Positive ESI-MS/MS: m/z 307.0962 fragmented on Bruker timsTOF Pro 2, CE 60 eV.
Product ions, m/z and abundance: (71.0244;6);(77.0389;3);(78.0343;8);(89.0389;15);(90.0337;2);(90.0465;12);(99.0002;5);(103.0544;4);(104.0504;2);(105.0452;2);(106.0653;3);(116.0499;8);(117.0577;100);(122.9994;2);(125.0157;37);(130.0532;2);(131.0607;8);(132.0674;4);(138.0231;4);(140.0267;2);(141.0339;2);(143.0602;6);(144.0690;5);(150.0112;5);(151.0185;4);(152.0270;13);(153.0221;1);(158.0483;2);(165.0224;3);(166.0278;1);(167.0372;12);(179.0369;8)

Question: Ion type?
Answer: [M+H]+
Question: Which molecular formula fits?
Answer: C14H15ClN4O2
Question: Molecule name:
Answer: 2-[2-(4-chloro-2-methylphenyl)-5-oxo-2,5-dihydro-1H-1,2,4-triazol-1-yl]-N-cyclopropylacetamide
Question: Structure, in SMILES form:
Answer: Cc1cc(Cl)ccc1-n1cnc(=O)n1CC(=O)NC1CC1
